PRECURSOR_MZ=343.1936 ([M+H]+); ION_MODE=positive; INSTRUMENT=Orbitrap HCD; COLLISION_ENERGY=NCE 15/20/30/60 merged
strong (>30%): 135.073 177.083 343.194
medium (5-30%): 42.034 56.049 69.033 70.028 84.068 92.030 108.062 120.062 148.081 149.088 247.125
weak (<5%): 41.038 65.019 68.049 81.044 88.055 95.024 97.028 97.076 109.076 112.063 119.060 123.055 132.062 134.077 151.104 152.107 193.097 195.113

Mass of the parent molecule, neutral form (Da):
342.1867
Predicted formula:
C16H24F2N4O2
Label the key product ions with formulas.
177.083 C7H11F2N2O+, 135.073 C5H9F2N2+, 70.028 C3H4NO+
What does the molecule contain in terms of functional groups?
amide; tertiary amine; piperazine; pyrazole
Write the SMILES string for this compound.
C1CN(C(=O)C2CCOC2c2ccnn2CC)CCN1CC(F)F
